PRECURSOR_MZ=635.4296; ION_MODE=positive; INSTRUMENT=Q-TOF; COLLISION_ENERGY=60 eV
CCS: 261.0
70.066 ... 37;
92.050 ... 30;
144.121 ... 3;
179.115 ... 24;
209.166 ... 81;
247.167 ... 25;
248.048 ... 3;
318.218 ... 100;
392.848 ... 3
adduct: [2M+H]+
formula: C18H27N3O2
fragments: 318.218 C18H28N3O2+; 209.166 C12H21N2O+; 70.066 C4H8N+
smiles: CC(=O)NC1CCC(NC2CCCOC2c2ccncc2)CC1
